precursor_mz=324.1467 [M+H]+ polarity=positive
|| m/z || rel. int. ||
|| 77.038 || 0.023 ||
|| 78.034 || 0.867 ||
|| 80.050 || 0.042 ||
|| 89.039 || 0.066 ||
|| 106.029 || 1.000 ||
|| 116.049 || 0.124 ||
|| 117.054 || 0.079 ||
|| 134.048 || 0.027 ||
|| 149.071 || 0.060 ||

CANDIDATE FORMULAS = C11H22ClF4N3O (+2.1 ppm), C10H22F4N3O2P (+2.6 ppm), C17H17N5O2 (+3.7 ppm), C9H22ClN9S (-4.1 ppm), C9H18F5N5O2 (+4.2 ppm); 33 CHNOPSFCl formulas within 10 ppm
FORMULA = C17H17N5O2
SMILES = N#Cc1cccc(CNC(=O)NCCNC(=O)c2cccnc2)c1
NAME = N-[2-({[(3-cyanophenyl)methyl]carbamoyl}amino)ethyl]pyridine-3-carboxamide
INSTRUMENT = Bruker timsTOF Pro 2
COLLISION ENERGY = 60 eV
CCS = 173.4
